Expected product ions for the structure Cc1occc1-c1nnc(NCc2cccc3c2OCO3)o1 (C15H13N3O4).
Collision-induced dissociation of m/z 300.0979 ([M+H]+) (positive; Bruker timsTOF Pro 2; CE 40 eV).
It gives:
+++ 30-100% at m/z 135.0445 [C8H7O2+].
++ 5-30% at m/z 77.0385 [C6H5+] 79.0541 [C6H7+] 105.0338 [C7H5O+].
Collision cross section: 167.3
